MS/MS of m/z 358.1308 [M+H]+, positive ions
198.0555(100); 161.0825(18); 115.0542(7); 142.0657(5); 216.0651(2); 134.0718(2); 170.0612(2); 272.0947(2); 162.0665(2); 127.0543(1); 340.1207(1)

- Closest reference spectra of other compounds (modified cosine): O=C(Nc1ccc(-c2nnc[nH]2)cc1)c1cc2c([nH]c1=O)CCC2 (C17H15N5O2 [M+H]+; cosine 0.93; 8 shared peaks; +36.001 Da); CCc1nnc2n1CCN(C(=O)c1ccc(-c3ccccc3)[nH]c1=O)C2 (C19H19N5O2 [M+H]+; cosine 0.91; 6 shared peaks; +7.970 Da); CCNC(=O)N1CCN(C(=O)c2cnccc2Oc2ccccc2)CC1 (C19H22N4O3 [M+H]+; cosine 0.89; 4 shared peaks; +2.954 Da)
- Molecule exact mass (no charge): 357.1226
- Candidate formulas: C14H20ClF4N3O (+1.2 ppm), C20H15N5O2 (+2.7 ppm), C20H23NOS2 (+4.0 ppm), C9H20F5N5O2S (-6.3 ppm), C11H20F5NO6 (+6.8 ppm); 70 CHNOPSFCl formulas within 10 ppm
- What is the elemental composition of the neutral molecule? C20H15N5O2
- Elucidated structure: n1nc[nH]c1-c1ccc(NC(=O)c2ccc(-c3ccccc3)[nH]c2=O)cc1
- MS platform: Bruker timsTOF Pro 2
- CE: 40 eV
- CCS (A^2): 196.4
